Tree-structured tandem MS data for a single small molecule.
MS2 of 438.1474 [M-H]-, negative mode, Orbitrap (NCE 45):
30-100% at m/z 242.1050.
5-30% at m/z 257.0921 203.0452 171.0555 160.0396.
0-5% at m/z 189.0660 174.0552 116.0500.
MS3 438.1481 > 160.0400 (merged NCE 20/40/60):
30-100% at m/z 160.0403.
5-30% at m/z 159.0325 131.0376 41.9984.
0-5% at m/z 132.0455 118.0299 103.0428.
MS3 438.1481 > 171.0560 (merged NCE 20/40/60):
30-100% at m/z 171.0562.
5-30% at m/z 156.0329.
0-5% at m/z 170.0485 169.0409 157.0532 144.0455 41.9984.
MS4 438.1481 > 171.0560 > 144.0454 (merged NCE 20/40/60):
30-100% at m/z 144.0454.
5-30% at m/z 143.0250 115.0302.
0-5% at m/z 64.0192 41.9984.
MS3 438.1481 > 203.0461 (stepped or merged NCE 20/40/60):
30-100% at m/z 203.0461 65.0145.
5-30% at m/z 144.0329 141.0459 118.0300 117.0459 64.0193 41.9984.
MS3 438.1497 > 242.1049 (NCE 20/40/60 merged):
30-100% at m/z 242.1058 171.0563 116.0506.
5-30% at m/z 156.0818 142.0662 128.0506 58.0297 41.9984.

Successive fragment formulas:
C23H24N3O4S- -(C9H10NO2S)-> C14H14N2O2-
Based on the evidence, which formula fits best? C23H25N3O4S. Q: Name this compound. N-{3-ETHYL-4-[4-METHYL-3-(1,2,3,4-TETRAHYDROQUINOLINE-1-SULFONYL)PHENYL]-1,2-OXAZOL-5-YL}ACETAMIDE. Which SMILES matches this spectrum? CCc1noc(NC(C)=O)c1-c1ccc(C)c(S(=O)(=O)N2CCCc3ccccc32)c1.
